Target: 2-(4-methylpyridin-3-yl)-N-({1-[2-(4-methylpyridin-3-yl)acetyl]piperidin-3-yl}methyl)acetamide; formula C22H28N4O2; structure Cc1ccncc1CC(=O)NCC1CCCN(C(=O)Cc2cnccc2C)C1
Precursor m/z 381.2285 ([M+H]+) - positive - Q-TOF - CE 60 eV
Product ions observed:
mz,intensity
106.065,100
134.061,92
98.097,28
115.125,14
79.055,10
107.075,8
77.040,8
256.146,6
152.073,4
96.080,4
132.067,3
Ion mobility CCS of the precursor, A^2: 186.9
